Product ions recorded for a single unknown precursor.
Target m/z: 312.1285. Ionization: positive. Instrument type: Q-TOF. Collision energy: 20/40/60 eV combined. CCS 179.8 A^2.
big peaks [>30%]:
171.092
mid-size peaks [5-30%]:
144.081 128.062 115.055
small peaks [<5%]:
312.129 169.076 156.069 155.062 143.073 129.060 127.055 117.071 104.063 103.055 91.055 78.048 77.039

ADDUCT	[M+H-CH3OH]+
NEUTRAL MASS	343.1467
PRECURSOR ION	C16H18N5S+
FRAGMENTS	171.092 C11H11N2+; 156.069 C10H8N2+; 104.063 C8H8+; 103.055 C8H7+
FORMULA	C17H21N5OS
RDBE	10
GROUPS	methoxy, aniline nitrogen, benzene ring, pyrazole
SMILES	s1nc(C(C)(C)OC)nc1NCc1ccc(-n2cccn2)cc1C
